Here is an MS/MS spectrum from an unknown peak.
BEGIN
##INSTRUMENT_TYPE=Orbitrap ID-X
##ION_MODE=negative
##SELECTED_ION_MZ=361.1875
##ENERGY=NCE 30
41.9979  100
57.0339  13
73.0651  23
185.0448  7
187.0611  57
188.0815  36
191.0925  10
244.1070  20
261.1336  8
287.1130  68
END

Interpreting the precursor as [M-H]- gives M = 361.1875 + 1.0073, i.e. 362.1948 Da.
Searched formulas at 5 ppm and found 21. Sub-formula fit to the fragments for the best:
C14H30F3N2O3P +0.4 ppm, 100%
C12H27N8O3P +1.1 ppm, 73%
C18H26N4O4 -1.7 ppm, 100%
C11H23FN10O3 +2.5 ppm, 71%
C11H26N10O2S -3.6 ppm, 71%
Tie-break: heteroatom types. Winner C18H26N4O4 (-1.7 ppm, RDBE 8); runner-up C14H30F3N2O3P needs more element kinds.
Candidate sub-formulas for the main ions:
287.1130 C14H15N4O3-, loss of C4H10O
188.0815 C10H10N3O-, loss of C8H15NO3
187.0611 C9H7N4O-, loss of C9H18O3
73.0651 C4H9O-, loss of C14H16N4O3
41.9979 CNO-, loss of C17H25N3O3; cyanate
Candidate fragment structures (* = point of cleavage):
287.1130 *C(=O)N1CC(NC(=O)c2cccnc2NC(=O)C(C)C)C1
187.0611 *Nc1ncccc1C(=O)NC1CN(*)C1
73.0651 *OC(C)(C)C
Output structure O(C(=O)N1CC(NC(=O)c2cccnc2NC(=O)C(C)C)C1)C(C)(C)C, formula C18H26N4O4.
Other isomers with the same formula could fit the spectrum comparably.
